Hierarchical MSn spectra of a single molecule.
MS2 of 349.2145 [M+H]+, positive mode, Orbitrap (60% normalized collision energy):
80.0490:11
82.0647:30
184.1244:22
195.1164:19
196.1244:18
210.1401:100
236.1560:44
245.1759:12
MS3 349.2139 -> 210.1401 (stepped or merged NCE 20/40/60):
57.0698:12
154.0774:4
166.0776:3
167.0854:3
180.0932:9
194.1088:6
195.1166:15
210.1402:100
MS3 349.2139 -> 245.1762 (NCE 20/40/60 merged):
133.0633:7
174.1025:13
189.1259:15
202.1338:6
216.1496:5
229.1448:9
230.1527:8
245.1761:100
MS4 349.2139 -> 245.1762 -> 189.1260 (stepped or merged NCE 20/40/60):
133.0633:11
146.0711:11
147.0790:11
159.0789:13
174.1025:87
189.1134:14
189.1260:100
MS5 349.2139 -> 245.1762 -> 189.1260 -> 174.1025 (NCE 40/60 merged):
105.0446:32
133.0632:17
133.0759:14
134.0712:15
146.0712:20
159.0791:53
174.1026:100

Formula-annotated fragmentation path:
C17H26FN6O+ -(C6H9N3O)-> C11H17FN3+
C17H26FN6O+ -(C3H5FN2O)-> C14H21N4+ -(C3H6N)-> C11H15N3+ -(CH3)-> C10H12N3+
formula	C17H25FN6O
name	2-tert-butyl-5-fluoro-4-methyl-6-{4-[(5-methyl-1,2,4-oxadiazol-3-yl)methyl]piperazin-1-yl}pyrimidine
smiles	Cc1nc(CN2CCN(c3nc(C(C)(C)C)nc(C)c3F)CC2)no1
